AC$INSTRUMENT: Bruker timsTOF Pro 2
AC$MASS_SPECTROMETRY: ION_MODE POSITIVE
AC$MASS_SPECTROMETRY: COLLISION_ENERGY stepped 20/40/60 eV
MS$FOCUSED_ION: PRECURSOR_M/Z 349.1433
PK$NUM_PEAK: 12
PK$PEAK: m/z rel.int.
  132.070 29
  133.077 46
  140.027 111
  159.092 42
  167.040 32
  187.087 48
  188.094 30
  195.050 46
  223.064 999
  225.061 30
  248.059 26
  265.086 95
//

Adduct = [M+H]+
Neutral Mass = 348.1353
Precursor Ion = C17H22ClN4O2+
Fragments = 265.086 C12H14ClN4O+, 223.064 C11H12ClN2O+, 140.027 C7H7ClN+
Formula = C17H21ClN4O2
Rdbe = 9
Smiles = CCCCc1nc(CNc2cc(N3CCCC3=O)ccc2Cl)no1
Name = 1-(3-{[(5-butyl-1,2,4-oxadiazol-3-yl)methyl]amino}-4-chlorophenyl)pyrrolidin-2-one
